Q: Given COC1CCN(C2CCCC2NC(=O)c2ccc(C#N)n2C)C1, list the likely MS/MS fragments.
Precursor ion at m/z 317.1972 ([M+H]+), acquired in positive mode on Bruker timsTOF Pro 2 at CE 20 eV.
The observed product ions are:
INTENSE (>30%): 317.196 | MODERATE (5-30%): 216.112; 102.091; 133.041; 150.065; 217.107; 313.162 | FAINT (<5%): 215.151; 217.121; 100.075
